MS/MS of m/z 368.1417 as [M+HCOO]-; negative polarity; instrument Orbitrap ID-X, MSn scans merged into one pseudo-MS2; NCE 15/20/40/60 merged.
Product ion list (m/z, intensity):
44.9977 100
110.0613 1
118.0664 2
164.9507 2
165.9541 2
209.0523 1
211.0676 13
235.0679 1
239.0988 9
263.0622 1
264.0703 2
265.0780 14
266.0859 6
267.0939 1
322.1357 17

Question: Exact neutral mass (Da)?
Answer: 323.1434
Question: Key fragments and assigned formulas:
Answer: 322.1357 C19H17FN3O-; 266.0859 C16H11FN2O-; 265.0780 C16H10FN2O-; 239.0988 C15H12FN2-; 211.0676 C13H8FN2-
Question: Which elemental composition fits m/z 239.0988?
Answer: C15H12FN2-
Question: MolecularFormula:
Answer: C19H18FN3O
Question: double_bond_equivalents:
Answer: 12
Question: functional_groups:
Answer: amide; benzene ring; pyridine; imidazole; aryl fluoride
Question: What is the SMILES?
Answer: O=C(CCc1c(-c2ccc(F)cc2)nc2ccccn12)NC1CC1
